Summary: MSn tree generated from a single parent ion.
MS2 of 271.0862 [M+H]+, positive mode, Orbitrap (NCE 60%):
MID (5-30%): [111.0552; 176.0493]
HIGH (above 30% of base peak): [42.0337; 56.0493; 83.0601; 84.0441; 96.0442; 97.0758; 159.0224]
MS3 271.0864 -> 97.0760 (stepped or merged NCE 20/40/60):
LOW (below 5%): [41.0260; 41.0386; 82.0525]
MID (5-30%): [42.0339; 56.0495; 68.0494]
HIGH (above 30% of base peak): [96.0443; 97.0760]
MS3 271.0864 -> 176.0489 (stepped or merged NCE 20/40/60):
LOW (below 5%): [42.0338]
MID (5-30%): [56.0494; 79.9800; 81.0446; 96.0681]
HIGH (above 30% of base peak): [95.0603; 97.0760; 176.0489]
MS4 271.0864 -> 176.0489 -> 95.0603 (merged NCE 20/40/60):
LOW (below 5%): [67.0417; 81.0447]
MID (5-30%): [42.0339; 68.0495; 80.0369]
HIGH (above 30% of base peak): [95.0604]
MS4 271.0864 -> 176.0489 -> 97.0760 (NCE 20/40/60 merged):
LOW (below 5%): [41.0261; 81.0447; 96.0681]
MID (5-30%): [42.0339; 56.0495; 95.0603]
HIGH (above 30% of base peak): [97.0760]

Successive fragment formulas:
C10H15N4O3S+ -(C5H6N2O3S)-> C5H9N2+
C10H15N4O3S+ -(C5H5NO)-> C5H10N3O2S+ -(H3NO2S)-> C5H7N2+
C10H15N4O3S+ -(C5H5NO)-> C5H10N3O2S+ -(HNO2S)-> C5H9N2+
Q: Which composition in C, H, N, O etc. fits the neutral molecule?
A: C10H14N4O3S
Q: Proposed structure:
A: c1nc(C)c(CNS(=O)(=O)c2cn(C)nc2C)o1
